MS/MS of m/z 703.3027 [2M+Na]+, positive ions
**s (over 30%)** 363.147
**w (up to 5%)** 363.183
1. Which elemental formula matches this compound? C15H24N4O3S
2. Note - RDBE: 6
3. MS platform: Bruker timsTOF Pro 2
4. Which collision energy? 20 eV
5. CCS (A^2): 273.5
